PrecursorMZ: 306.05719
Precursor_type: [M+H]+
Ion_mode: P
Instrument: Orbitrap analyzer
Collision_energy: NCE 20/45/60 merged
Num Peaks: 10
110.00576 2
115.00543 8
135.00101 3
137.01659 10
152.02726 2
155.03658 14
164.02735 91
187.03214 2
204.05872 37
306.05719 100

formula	C13H12ClN5S
smiles	Clc1cnn(CC2CN(c3ncnc4ccsc34)C2)c1
